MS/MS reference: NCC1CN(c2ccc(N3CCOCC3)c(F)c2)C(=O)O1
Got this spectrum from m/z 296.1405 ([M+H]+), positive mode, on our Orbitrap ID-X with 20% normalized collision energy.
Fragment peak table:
(56.0494, 9) (C3H6N+), (195.0928, 4) (C10H12FN2O+), (196.1007, 5) (C10H13FN2O+), (209.1086, 4) (C11H14FN2O+), (235.1242, 4) (C13H16FN2O+), (241.0984, 7) (C11H14FN2O3+), (296.1406, 100) (C14H19FN3O3+)
